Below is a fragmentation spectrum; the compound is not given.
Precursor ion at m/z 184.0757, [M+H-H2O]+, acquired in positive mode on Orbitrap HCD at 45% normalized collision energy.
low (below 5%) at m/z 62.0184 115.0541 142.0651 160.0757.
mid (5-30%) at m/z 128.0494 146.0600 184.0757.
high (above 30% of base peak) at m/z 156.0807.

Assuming [M+H-H2O]+, subtracting the adduct gives 184.0757 + 17.0033 = 201.0790 Da for the neutral.
5 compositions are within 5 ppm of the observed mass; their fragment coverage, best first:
C12H11NO2 0.0 ppm, 99%
C4H13ClFN5O -1.4 ppm, 0%
m/z 156.0807 fits C12H11NO2 (as C11H10N+) and rules out C4H13ClFN5O.
Fragment-based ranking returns C12H11NO2; error = 0.0 ppm, RDBE = 8.
The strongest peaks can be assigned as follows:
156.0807 C11H10N+, loss of carbon monoxide (CO)
128.0494 C9H6N+, loss of C3H4O
It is 2-quinolinepropanoic acid, C12H11NO2; SMILES string O=C(O)CCc1ccc2ccccc2n1.
